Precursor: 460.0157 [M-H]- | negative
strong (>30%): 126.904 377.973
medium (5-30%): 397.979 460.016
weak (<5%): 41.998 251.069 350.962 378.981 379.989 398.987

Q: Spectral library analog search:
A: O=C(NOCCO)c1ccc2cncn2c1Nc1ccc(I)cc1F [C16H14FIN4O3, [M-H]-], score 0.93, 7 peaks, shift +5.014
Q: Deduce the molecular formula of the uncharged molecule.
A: C16H17FIN3O4
Q: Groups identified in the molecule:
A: amide; alcohol; aniline nitrogen; benzene ring; pyridine; aryl fluoride
Q: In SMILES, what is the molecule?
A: Cc1cc(C(=O)NOCCO)c(Nc2ccc(I)cc2F)n(C)c1=O
Q: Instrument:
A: Orbitrap ID-X
Q: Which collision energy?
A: stepped or merged NCE 20/30/60
